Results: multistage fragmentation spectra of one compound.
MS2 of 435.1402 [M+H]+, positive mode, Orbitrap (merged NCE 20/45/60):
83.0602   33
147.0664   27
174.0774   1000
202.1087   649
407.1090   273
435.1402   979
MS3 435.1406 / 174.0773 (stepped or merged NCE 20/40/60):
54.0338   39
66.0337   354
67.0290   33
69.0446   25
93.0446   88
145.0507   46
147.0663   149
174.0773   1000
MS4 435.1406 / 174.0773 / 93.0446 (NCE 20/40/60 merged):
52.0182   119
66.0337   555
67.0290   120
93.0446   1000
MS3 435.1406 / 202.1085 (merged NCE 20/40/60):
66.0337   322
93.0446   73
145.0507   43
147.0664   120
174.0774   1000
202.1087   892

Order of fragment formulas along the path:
C19H21F2N6O2S+, minus C11H13F2NO2S gives C8H8N5+
C19H21F2N6O2S+, minus C9H9F2NO2S gives C10H12N5+
FORMULA: C19H20F2N6O2S
SMILES: CN(C1CN(c2ccc3nnc(C4CCC4)n3n2)C1)S(=O)(=O)c1cc(F)cc(F)c1
